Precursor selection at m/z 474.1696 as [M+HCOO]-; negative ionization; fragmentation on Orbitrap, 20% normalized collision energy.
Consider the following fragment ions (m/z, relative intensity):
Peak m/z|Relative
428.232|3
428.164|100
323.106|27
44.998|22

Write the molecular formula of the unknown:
C23H20FN7O
Which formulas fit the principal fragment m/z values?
428.164 C23H19FN7O-; 323.106 C16H12FN6O-
Name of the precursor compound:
3-[9-(4-FLUOROPHENYL)PYRAZOLO[1,5-A][1,2,4]TRIAZOLO[3,4-C]PYRAZIN-3-YL]-N-[2-(3-PYRIDINYL)ETHYL]PROPANAMIDE
Structure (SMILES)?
O=C(CCc1nnc2c3cc(-c4ccc(F)cc4)nn3ccn12)NCCc1cccnc1
